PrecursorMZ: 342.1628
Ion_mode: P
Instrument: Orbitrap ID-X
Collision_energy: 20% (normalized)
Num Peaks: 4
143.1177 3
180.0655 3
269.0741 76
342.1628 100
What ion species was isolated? [M+H]+. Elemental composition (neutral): C19H23N3OS. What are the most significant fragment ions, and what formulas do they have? 269.0741 C15H13N2OS+; 143.1177 C7H15N2O+. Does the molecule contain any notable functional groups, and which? tertiary amine, urea, benzene ring. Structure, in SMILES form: CCN(CC)CCNC(=O)N1c2ccccc2Sc2ccccc21. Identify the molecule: N-[2-(diethylamino)ethyl]-10H-phenothiazine-10-carboxamide.
